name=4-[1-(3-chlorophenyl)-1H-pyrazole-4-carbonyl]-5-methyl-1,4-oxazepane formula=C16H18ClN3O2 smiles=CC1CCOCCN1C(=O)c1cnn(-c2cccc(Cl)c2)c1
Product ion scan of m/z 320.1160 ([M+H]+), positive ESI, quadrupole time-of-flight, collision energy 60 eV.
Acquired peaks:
111.0003 85 C6H4Cl+
114.0346 23
115.0424 19
123.0005 33
138.0113 38
142.0537 67
149.0167 23
150.0118 84
163.0068 17
177.0223 18 C9H6ClN2+
178.0062 18
205.0174 100 C10H6ClN2O+
